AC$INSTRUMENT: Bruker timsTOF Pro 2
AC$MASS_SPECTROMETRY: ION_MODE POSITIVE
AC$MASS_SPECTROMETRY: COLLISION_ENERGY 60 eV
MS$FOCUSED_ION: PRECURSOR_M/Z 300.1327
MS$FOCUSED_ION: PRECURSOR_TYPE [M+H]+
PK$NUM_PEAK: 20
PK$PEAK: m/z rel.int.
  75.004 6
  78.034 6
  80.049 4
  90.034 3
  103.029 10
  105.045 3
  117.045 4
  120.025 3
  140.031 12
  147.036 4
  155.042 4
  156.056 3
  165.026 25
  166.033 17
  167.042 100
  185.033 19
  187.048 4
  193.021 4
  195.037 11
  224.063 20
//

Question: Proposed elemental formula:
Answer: C14H16F3N3O
Question: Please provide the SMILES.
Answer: c1c(C(=O)N(C)C(C)(C)C)ccc2nc(C(F)(F)F)cn12
Question: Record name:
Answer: N-tert-butyl-N-methyl-2-(trifluoromethyl)imidazo[1,2-a]pyridine-6-carboxamide
